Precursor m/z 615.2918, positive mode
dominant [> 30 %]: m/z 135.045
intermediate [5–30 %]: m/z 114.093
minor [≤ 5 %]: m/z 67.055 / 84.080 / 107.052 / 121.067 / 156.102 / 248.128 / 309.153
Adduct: [2M+H]+
Formula: C16H21NO5
Precursor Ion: C32H43N2O10+
Fragments: 135.045 C8H7O2+, 114.093 C6H12NO+, 107.052 C7H7O+
Diagnostic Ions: 135.045 = methylenedioxybenzyl or methoxybenzoyl
Smiles: COc1cccc(C(=O)N(CCC(=O)O)C2CCOCC2)c1
Name: 3-[1-(3-methoxyphenyl)-N-(oxan-4-yl)formamido]propanoic acid
Instrument: Bruker timsTOF Pro 2
Collision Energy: 60 eV
Ccs: 240.1
